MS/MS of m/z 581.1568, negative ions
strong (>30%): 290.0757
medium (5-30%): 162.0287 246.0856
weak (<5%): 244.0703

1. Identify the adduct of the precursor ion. [2M-H]-
2. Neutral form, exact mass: 291.0831
3. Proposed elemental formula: C11H12F3N3O3
4. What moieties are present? carboxylic acid, alcohol, piperidine, trifluoromethyl
5. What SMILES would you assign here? c1cc(N2CCCC(O)(C(=O)O)C2)nnc1C(F)(F)F
6. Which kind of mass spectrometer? Bruker timsTOF Pro 2
7. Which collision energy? stepped 20/40/60 eV
8. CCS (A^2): 223.8
